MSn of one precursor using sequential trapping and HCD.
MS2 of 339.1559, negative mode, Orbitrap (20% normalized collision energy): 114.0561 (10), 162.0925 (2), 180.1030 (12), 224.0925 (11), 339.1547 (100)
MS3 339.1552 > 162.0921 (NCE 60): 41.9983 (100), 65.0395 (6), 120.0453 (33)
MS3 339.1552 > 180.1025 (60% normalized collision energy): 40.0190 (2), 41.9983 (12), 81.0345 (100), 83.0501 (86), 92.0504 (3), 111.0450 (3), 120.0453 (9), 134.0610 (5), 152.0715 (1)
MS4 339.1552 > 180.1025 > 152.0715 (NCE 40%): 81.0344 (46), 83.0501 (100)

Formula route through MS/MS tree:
C16H23N2O6- -(C6H11NO5)-> C10H12NO-
C16H23N2O6- -(C6H9NO4)-> C10H14NO2- -(C2H4)-> C8H10NO2-
{"adduct": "[M-H]-", "formula": "C16H24N2O6", "smiles": "O=C(O)C1CCCN1C(=O)CCCCC(=O)N1CCCC1C(=O)O", "name": "Miridesap"}
